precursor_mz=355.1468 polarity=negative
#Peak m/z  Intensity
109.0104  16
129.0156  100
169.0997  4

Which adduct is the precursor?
[M-H]-
Formulas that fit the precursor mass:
C22H25ClO2 (-0.6 ppm), C17H22F2N2O4 (-1.9 ppm), C11H26FN6O2PS (-5.3 ppm), C16H30Cl2O4 (+5.5 ppm); 68 CHNOPSFCl formulas within 10 ppm
Which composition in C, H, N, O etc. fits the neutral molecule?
C17H22F2N2O4
Propose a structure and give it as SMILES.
CC(Oc1cccc(F)c1F)C(=O)N1CCN(CCCC(=O)O)CC1
MS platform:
Bruker timsTOF Pro 2
Energy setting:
60 eV
CCS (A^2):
192.4
